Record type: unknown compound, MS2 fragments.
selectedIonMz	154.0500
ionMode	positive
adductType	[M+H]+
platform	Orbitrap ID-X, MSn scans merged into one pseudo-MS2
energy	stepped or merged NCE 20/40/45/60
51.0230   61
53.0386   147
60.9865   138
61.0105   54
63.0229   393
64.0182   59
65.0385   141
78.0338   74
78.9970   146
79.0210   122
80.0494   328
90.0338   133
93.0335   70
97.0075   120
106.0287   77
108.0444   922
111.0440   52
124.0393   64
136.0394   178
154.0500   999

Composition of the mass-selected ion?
C7H8NO3+
Which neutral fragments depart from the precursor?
H2O (water) to 136.0394; CH2O2 (formic acid (or H2O + CO)) to 108.0444
Formula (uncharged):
C7H7NO3
Which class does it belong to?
Benzenoids > Benzene and substituted derivatives > Benzoic acids and derivatives
Moieties:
carboxylic acid, phenol, aniline nitrogen, benzene ring
What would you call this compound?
3-Amino-4-hydroxybenzoic acid
Connectivity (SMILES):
Nc1cc(C(=O)O)ccc1O
